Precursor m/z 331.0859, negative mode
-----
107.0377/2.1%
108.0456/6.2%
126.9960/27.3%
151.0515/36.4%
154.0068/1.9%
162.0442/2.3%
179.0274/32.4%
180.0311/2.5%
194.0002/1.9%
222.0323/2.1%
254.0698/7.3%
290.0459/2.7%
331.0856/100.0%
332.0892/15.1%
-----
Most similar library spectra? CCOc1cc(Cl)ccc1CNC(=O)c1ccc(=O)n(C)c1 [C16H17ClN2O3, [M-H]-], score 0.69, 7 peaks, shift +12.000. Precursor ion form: [M-H]-. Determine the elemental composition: C17H17ClN2O3. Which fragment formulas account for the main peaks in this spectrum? 254.0698 C14H10N2O3-, 179.0274 C10H8ClO-, 151.0515 C7H7N2O2-, 126.9960 C6H4ClO-, 108.0456 C6H6NO-. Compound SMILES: Cn1cc(C(=O)NC2CCCOc3cc(Cl)ccc32)ccc1=O. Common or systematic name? N-(8-chloro-2,3,4,5-tetrahydro-1-benzoxepin-5-yl)-1-methyl-6-oxo-1,6-dihydropyridine-3-carboxamide. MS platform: Bruker timsTOF Pro 2. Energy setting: stepped 20/40/60 eV. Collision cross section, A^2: 182.3.
